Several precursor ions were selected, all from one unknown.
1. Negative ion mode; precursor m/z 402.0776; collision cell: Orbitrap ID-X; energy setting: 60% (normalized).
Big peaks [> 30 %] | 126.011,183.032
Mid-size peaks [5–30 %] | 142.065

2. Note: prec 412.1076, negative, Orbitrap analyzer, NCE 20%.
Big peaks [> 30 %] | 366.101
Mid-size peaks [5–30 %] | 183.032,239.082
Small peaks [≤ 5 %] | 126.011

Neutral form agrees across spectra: 367.1082 from 402.0776 as [M+Cl]-, 367.1094 from 412.1076 as [M+HCOO]-.
formula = C20H18ClN3O2
fragments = from the [M+HCOO]- precursor, 366.101 C20H17ClN3O2-, 239.082 C14H11N2O2-, 183.032 C8H8ClN2O-
smiles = O=C(CCc1ccc2ccccc2n1)NCC(=O)Nc1ccc(Cl)cc1
